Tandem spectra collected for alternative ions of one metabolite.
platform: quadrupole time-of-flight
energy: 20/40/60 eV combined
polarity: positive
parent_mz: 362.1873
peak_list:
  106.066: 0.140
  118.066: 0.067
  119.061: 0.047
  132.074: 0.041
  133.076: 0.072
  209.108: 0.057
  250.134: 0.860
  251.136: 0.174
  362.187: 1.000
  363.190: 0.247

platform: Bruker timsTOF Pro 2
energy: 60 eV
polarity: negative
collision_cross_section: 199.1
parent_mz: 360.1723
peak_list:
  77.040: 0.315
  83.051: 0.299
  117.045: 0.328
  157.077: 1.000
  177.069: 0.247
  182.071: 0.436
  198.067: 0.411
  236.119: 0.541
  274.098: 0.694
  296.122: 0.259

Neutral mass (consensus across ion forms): 361.1800 from 362.1873 as [M+H]+; 361.1796 from 360.1723 as [M-H]-
Which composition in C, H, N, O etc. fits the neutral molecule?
C22H23N3O2
List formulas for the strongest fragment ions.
from the [M+H]+ precursor, 250.134 C16H16N3+
Deduced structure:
Cc1cccc(-c2cc(NC(=O)C3CCOCC3)n(-c3ccccc3)n2)c1
